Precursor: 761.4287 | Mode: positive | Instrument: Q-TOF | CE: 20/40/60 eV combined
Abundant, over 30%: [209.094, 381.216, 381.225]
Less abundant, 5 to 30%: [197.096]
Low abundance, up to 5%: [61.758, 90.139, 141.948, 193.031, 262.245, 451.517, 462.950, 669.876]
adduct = [2M+H]+
formula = C23H28N2O3
groups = amide, benzene ring
smiles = O=C(c1coc(C2CCOCC2)n1)N1CC2(CCCCC2)C1c1ccccc1
